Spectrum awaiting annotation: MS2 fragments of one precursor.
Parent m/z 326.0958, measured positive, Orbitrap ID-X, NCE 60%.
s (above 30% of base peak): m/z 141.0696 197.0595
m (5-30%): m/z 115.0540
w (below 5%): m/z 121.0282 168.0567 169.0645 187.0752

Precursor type [M+H]+; M(neutral) = 326.0958 - 1.0073 = 325.0885 Da.
Taking C17H15N3O2S from the 32 candidates at 5 ppm (+0.1 ppm error, RDBE 12).
How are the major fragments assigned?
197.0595 C13H9O2+, loss of C4H7N3S
169.0645 C12H9O+, loss of C5H7N3OS
141.0696 C11H9+, loss of C6H7N3O2S
Matched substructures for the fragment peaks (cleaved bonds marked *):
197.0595 *C(=O)c1ccc(Oc2ccccc2)cc1
169.0645 *c1ccc(Oc2ccccc2)cc1
Formula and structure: C17H15N3O2S; c1ccccc1Oc1ccc(C(=O)Nc2nnc(CC)s2)cc1
